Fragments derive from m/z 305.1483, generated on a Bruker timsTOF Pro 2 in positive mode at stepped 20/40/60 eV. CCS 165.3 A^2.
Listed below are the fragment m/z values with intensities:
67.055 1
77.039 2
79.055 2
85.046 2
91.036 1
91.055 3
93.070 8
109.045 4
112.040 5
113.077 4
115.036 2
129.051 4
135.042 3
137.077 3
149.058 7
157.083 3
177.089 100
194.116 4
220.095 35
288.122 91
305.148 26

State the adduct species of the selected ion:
[M+H]+
State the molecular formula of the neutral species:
C14H19F3N2O2
Detected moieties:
amide; piperidine; pyrrolidine; trifluoromethyl
2D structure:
NC(=O)C1(C(=O)N2C3CCC2CC(CC(F)(F)F)C3)CC1
